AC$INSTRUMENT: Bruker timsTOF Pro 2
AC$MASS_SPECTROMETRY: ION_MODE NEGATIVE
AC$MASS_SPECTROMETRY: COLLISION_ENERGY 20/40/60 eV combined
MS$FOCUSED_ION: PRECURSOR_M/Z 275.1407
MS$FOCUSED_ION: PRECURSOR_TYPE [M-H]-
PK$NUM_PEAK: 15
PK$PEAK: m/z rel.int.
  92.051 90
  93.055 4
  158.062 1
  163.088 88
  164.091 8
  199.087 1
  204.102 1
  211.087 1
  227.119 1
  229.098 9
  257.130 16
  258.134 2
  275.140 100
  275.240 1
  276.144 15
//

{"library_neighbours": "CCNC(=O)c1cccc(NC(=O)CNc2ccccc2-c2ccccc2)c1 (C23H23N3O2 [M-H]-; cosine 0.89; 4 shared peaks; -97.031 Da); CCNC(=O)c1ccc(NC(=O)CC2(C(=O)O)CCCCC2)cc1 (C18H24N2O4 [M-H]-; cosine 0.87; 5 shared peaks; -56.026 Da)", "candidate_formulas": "C15H20N2O3 (+2.1 ppm), C13H25O4P (-3.9 ppm), C14H25ClO3 (-4.5 ppm), C9H21N6O2P (+5.9 ppm), C10H20F4N2O2 (+6.8 ppm); 13 CHNOPSFCl formulas within 10 ppm", "formula": "C15H20N2O3", "precursor_ion": "C15H19N2O3-", "fragments": "257.130 C15H17N2O2-; 229.098 C13H13N2O2-; 163.088 C9H11N2O-; 92.051 C6H6N-", "smiles": "CCNC(=O)c1ccccc1NC(=O)C1CCOCC1", "name": "N-[2-(ethylcarbamoyl)phenyl]oxane-4-carboxamide"}
